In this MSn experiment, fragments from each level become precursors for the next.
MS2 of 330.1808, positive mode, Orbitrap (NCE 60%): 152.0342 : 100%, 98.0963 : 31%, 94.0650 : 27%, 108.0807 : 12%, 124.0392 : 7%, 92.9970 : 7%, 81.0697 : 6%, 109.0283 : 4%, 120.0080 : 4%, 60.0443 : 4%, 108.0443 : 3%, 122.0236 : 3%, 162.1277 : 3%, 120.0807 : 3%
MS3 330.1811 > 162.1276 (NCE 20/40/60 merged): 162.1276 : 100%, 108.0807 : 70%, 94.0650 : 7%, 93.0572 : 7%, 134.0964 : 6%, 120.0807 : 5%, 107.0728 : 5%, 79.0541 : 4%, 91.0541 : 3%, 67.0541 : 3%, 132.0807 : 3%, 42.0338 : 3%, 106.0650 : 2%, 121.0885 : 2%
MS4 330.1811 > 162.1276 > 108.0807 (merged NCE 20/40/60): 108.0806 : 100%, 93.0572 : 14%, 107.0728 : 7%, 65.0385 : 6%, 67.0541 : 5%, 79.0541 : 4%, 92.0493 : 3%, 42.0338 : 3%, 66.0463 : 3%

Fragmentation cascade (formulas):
C18H24N3O3+ -(C7H8N2O3)-> C11H16N+ -(C4H6)-> C7H10N+
- The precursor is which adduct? [M+H]+
- Suggest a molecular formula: C18H23N3O3
- Write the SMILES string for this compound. COc1cc(=O)[nH]cc1C(=O)N1CCCCCC1c1cccn1C
